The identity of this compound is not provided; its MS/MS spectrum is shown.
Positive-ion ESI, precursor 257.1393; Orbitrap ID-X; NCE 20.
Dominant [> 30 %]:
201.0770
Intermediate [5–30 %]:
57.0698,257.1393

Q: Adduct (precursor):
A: [M+H]+
Q: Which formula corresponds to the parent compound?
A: C14H16N4O
Q: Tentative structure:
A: CC(C)(C)n1cc(-c2cccc3[nH]c(=O)[nH]c23)cn1
